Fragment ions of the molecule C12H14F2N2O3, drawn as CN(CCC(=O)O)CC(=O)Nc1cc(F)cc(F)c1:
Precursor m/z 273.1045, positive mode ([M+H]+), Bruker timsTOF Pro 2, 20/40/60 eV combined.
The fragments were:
116.071 100
213.084 67
142.046 42
74.061 25
273.105 12
114.028 8
115.036 5
95.030 3
73.029 3
Collision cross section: 164.4
